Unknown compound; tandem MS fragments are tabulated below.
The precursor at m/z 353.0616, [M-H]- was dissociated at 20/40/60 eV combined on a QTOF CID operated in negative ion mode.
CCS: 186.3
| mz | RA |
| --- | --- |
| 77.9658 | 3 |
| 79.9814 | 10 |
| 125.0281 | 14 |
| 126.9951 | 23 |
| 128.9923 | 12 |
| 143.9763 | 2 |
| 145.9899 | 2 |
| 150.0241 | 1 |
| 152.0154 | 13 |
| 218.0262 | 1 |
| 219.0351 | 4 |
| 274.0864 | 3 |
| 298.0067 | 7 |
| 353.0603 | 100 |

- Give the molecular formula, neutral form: C15H15FN2O5S
- Can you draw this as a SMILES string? NS(=O)(=O)c1cc(C(=O)Nc2cc(F)ccc2OCC2CC2)co1
- What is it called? N-[2-(cyclopropylmethoxy)-5-fluorophenyl]-5-sulfamoylfuran-3-carboxamide
